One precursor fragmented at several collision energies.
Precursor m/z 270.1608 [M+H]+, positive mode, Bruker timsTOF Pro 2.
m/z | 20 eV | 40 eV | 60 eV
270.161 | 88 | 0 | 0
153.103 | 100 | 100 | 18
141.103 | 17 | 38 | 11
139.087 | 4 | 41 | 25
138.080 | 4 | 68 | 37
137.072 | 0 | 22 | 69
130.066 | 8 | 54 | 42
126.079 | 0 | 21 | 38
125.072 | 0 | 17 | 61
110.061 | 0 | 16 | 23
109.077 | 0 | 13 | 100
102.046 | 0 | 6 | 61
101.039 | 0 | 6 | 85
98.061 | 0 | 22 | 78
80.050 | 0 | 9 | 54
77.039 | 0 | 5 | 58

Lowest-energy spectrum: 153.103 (C8H13N2O+) on top. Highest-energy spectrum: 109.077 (C6H9N2+) on top.
Write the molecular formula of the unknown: C16H19N3O. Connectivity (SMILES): C#Cc1cccc(NCc2c(CC)nn(C)c2OC)c1. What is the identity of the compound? N-[(3-ethyl-5-methoxy-1-methyl-1H-pyrazol-4-yl)methyl]-3-ethynylaniline.
